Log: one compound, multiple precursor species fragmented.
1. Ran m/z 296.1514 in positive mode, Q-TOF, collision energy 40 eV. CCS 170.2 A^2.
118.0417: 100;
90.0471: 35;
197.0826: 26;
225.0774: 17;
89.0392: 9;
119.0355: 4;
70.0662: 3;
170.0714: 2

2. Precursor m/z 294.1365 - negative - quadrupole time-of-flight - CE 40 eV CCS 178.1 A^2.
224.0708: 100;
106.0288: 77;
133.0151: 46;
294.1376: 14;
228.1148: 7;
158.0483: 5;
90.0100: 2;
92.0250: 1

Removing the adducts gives 295.1441 from 296.1514 as [M+H]+; 295.1438 from 294.1365 as [M-H]-.
Elemental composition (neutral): C16H17N5O
Major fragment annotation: from the [M-H]- precursor, 224.0708 C12H8N4O-; 133.0151 C5HN4O-
2D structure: N#Cc1cnn(C(=O)c2ccc(CN3CCCC3)cc2)c1N
